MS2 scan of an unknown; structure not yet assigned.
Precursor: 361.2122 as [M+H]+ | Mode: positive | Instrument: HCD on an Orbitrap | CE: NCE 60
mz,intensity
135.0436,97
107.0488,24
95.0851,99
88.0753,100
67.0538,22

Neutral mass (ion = [M+H]+): 361.2122 - 1.0073 = 360.2049 Da.
How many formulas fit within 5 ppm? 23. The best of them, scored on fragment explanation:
C20H28N2O4 0.0 ppm, 100%
C13H28N8O2S -1.9 ppm, 100%
C14H29N6O3P +2.9 ppm, 100%
C13H25FN8O3 +4.3 ppm, 100%
Fragment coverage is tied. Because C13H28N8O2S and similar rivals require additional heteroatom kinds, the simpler C20H28N2O4 is chosen (0.0 ppm; RDBE 8).
Identify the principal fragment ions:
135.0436 C8H7O2+, loss of C12H22N2O2
107.0488 C7H7O+, loss of C13H22N2O3
95.0851 C7H11+, loss of C13H18N2O4
88.0753 C4H10NO+, loss of C16H19NO3
67.0538 C5H7+, loss of C15H22N2O4
Answer: C20H28N2O4, O=C(NCC1(N2CCOCC2)CCCCC1)C1COc2ccccc2O1
